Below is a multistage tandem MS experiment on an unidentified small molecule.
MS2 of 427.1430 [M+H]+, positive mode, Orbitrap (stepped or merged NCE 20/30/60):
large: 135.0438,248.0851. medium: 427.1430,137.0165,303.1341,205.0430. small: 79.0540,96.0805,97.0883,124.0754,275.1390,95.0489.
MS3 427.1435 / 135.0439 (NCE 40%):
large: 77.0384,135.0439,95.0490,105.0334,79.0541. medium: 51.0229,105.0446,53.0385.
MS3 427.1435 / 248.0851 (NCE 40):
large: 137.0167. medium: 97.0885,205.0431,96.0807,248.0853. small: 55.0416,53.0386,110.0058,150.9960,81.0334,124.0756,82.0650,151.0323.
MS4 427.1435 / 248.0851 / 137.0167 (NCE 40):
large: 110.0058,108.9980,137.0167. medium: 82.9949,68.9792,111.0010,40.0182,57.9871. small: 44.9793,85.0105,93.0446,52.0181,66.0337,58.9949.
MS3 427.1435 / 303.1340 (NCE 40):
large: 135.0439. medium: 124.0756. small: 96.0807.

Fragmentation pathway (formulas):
C21H23N4O4S+, minus C13H16N4O2S gives C8H7O2+
C21H23N4O4S+, minus C9H9NO3 gives C12H14N3OS+, minus C6H9NO gives C6H5N2S+
Q: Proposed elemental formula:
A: C21H22N4O4S
Q: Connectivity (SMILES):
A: O=C(CN1CCC(c2nc(-c3cccs3)no2)CC1)NCc1ccc2c(c1)OCO2
